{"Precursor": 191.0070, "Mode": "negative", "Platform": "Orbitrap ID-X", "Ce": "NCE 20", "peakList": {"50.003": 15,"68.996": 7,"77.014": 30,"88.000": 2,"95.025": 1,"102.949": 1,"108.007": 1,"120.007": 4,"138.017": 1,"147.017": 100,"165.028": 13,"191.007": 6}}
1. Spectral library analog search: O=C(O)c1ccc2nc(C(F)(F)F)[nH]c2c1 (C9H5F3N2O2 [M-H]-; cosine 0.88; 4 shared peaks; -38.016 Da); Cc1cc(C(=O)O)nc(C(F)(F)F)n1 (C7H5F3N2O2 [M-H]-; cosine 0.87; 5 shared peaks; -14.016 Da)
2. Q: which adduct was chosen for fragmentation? [M-H]-
3. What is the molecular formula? C6H3F3N2O2
4. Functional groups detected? carboxylic acid, pyrimidine, trifluoromethyl
5. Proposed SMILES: O=C(O)c1nccc(C(F)(F)F)n1
6. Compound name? 4-(trifluoromethyl)pyrimidine-2-carboxylic acid
